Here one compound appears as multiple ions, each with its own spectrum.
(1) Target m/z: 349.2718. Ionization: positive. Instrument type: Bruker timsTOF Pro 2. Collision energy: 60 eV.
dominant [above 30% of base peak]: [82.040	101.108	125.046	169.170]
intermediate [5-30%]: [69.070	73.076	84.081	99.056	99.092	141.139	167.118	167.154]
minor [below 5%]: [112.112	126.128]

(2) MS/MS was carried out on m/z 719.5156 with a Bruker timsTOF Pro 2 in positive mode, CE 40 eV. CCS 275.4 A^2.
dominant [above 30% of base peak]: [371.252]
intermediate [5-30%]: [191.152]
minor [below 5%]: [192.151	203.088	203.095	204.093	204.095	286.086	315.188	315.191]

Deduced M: 348.2645 from 349.2718 as [M+H]+; 348.2632 from 719.5156 as [2M+Na]+.
1. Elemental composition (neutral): C18H32N6O
2. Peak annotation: from the [2M+Na]+ precursor, 371.252 C18H32N6NaO+; 191.152 C10H20N2Na+
3. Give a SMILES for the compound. CC(C)(C)n1ncnc1CNC(=O)N1CCCN(C2CCCC2)CC1
